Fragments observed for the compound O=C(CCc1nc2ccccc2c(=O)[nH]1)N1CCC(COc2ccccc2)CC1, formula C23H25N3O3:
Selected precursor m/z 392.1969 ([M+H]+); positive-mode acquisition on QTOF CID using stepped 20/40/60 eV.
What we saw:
moz <- c(98.097, 120.045, 130.066, 132.045, 155.061, 173.072, 192.139, 201.067, 392.197)
i <- c(14, 2, 5, 5, 3, 70, 58, 100, 20)
CCS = 200.8
